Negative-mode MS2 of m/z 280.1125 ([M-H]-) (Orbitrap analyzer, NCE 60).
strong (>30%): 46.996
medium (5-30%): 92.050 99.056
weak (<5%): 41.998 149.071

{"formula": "C13H19N3O2S", "smiles": "C(N)(CCSC)C(=O)Nc1cccc(C(=O)NC)c1"}
